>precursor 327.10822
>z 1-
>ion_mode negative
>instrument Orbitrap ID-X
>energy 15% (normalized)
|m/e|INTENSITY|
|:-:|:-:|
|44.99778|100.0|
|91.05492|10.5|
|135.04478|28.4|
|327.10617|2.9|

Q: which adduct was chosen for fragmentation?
[M+HCOO]-
Formulas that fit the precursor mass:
C14H18O6 (-1.1 ppm), C9H19ClN4O4 (+1.9 ppm), C8H19N4O5P (+2.5 ppm); 13 CHNOPSFCl formulas within 5 ppm
Based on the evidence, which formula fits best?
C14H18O6
Chemical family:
Organooxygen compounds / Carbohydrates and carbohydrate conjugates
Inferred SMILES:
CC1OC(OC(=O)Cc2ccccc2)C(O)C(O)C1O
What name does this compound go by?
Phenylacetyl 6-deoxy-alpha-L-talopyranoside
Primary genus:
Streptomyces
